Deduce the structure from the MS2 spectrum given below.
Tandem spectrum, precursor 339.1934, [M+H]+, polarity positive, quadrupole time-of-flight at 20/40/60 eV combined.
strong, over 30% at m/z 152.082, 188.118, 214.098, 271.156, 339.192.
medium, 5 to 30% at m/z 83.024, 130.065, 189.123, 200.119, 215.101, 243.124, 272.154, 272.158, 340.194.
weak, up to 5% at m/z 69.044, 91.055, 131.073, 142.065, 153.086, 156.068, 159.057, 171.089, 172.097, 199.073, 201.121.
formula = C18H22N6O
smiles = Cc1ccccc1-c1cc(NC(=O)NCCCn2ccnc2)n(C)n1
